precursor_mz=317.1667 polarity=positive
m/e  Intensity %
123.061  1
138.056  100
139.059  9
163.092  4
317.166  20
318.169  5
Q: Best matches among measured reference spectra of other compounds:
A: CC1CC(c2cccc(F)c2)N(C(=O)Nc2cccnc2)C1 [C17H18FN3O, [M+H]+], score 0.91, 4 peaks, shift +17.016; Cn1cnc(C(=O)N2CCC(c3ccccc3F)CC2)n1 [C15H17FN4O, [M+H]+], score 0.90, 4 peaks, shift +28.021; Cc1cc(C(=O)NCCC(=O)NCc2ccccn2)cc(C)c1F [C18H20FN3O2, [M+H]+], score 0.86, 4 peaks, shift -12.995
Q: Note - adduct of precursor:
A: [M+H]+
Q: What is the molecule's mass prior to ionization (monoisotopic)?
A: 316.1587
Q: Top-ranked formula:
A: C18H21FN2O2
Q: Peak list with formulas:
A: 163.092 C11H12F+, 138.056 C7H8NO2+
Q: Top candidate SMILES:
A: CC(C)c1ocnc1C(=O)N(CCc1cccc(F)c1)C1CC1
Q: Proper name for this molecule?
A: N-cyclopropyl-N-[2-(3-fluorophenyl)ethyl]-5-(propan-2-yl)-1,3-oxazole-4-carboxamide
Q: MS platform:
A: Bruker timsTOF Pro 2
Q: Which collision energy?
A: 20 eV
Q: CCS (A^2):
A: 168.8
